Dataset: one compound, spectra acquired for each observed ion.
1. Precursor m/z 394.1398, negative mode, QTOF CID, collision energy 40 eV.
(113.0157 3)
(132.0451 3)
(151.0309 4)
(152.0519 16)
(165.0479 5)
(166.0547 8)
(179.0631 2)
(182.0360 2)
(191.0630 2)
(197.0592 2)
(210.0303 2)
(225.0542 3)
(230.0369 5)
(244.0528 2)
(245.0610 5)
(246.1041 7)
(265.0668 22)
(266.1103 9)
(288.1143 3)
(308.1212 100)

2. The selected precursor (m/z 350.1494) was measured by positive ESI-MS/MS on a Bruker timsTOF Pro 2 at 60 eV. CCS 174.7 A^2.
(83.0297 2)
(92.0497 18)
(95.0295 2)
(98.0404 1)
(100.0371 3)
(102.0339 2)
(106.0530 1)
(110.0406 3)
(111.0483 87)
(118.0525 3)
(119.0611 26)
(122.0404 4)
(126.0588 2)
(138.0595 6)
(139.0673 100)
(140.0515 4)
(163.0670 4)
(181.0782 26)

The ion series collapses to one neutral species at 349.1416 from 394.1398 as [M+HCOO]-; 349.1421 from 350.1494 as [M+H]+.
1. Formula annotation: C15H19F4N3O2
2. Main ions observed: from the [M+HCOO]- precursor, 308.1212 C15H16F2N3O2-; 166.0547 C8H7FN2O-; 152.0519 C8H7FNO-; 151.0309 C7H4FN2O-; 132.0451 C8H6NO-
3. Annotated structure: CC(=O)Nc1ccc(F)c(NCC(=O)N(CC(F)(F)F)C(C)C)c1
